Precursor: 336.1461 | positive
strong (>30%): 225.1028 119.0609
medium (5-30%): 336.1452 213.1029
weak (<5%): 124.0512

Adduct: [M+H]+
Formula: C18H17N5O2
Fragments: 225.1028 C14H13N2O+, 213.1029 C13H13N2O+, 119.0609 C7H7N2+
Rdbe: 13
Name: N-methyl-N-(4-{[(1H-pyrazol-3-yl)formamido]methyl}phenyl)pyridine-4-carboxamide
Smiles: CN(C(=O)c1ccncc1)c1ccc(CNC(=O)c2cc[nH]n2)cc1
Instrument: Bruker timsTOF Pro 2
Collision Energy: 20 eV
Ccs: 171.2
